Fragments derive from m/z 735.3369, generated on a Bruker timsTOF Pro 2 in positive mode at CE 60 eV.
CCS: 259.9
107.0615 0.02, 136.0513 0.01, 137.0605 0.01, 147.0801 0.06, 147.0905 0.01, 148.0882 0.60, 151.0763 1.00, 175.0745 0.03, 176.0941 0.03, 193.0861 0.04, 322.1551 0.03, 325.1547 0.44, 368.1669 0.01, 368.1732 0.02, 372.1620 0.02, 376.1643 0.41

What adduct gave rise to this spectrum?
[2M+H]+
Anyone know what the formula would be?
C19H21N5O3
Proposed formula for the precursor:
C38H43N10O6+
Enter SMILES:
c1(-n2nnnc2C)cccc(NC(=O)CCc2ccc(OC)c(OC)c2)c1
